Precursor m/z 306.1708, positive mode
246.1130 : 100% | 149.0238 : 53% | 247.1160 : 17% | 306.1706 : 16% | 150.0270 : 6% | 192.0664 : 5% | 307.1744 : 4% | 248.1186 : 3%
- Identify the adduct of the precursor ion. [M+H]+
- Neutral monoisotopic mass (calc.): 305.1627
- Proposed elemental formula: C17H23NO4
- Molecular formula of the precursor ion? C17H24NO4+
- Index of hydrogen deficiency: 7
- Annotated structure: CCCOC1CCCN(C(=O)c2cccc(C(=O)O)c2)CC1
- Instrument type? Bruker timsTOF Pro 2
- CE: 20 eV
- Collision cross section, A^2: 171.5
